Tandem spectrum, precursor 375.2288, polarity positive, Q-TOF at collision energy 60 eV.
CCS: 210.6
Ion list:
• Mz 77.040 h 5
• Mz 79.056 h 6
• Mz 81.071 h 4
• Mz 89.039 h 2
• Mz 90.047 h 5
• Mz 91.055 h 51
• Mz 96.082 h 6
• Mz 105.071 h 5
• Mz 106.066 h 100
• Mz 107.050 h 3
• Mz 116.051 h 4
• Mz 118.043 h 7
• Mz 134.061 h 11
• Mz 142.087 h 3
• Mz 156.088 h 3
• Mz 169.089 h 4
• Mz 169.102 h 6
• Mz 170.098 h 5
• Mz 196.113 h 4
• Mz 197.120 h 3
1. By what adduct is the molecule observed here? [M+H]+
2. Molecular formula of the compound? C21H30N2O4
3. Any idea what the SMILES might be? CC1CN(Cc2ccc(C(=O)NC3CCC(C(=O)O)CC3)cc2)CC(C)O1
